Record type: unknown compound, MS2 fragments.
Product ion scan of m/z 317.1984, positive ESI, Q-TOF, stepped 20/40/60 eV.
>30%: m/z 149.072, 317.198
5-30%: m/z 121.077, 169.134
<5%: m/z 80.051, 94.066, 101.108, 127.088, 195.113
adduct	[M+H]+
formula	C17H24N4O2
smiles	Cc1ccc(NC(=O)N2CCCN(C(=O)C3CC3)CC2)c(C)n1
